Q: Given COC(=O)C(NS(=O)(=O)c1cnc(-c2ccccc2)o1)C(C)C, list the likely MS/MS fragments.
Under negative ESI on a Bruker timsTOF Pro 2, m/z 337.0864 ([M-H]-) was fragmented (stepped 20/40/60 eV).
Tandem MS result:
337.086 999 C15H17N2O5S-
277.065 247 C13H13N2O3S-
208.007 138 C9H6NO3S-
160.040 23
159.082 21
158.048 100
144.045 603 C9H6NO-
117.034 31
116.050 44 C8H6N-
